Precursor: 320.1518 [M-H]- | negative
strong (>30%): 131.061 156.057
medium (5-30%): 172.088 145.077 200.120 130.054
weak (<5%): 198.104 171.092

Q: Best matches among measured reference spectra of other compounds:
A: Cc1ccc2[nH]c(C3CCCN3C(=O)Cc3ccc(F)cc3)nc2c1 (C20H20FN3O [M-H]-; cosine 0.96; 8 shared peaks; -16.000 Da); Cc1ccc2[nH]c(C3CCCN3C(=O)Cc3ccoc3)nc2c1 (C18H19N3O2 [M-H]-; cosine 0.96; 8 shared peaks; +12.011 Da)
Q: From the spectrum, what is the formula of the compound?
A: C18H19N5O
Q: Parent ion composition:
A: C18H18N5O-
Q: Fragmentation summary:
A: 200.120 C12H14N3-, 198.104 C12H12N3-, 172.088 C10H10N3-, 171.092 C11H11N2-, 156.057 C9H6N3-, 145.077 C9H9N2-, 131.061 C8H7N2-, 130.054 C8H6N2-
Q: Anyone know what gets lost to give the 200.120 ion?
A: C6H4N2O
Q: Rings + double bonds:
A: 12
Q: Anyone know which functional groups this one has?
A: urea, benzene ring, pyridine, pyrrolidine, imidazole
Q: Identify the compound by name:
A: 2-(5-methyl-1H-1,3-benzodiazol-2-yl)-N-(pyridin-4-yl)pyrrolidine-1-carboxamide
Q: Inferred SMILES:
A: c1cnccc1NC(=O)N1CCCC1c1nc2cc(C)ccc2[nH]1
Q: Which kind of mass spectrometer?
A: Bruker timsTOF Pro 2
Q: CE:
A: 60 eV
Q: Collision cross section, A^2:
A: 180.6
